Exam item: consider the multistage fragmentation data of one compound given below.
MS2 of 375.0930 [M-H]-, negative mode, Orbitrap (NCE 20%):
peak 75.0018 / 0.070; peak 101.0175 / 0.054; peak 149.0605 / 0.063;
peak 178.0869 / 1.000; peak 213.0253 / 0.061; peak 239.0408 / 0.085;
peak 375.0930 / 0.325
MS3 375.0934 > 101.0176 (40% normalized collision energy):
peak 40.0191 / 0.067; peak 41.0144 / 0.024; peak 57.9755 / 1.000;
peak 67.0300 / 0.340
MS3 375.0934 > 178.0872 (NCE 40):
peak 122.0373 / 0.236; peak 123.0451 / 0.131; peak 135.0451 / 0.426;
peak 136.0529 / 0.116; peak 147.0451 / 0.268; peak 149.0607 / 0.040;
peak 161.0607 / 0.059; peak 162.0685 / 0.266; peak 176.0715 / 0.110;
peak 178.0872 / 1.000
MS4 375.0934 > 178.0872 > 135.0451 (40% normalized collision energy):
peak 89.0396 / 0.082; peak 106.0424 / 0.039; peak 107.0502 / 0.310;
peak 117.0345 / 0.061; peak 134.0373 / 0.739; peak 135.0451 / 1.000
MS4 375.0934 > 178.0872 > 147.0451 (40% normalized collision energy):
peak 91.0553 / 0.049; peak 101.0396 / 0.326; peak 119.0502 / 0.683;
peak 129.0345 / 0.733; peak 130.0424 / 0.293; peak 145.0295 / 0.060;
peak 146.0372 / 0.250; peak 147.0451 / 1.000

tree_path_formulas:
C19H20ClN2O2S- -(C16H15ClO2)-> C3H5N2S-
C19H20ClN2O2S- -(C9H8ClNS)-> C10H12NO2- -(C2H5N)-> C8H7O2-
C19H20ClN2O2S- -(C9H8ClNS)-> C10H12NO2- -(CH5N)-> C9H7O2-
1. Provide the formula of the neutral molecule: C19H21ClN2O2S
2. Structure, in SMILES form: Oc1cc2c(cc1O)CN(C(=S)NCCc1ccc(Cl)cc1)CCC2
3. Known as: TO0A0464
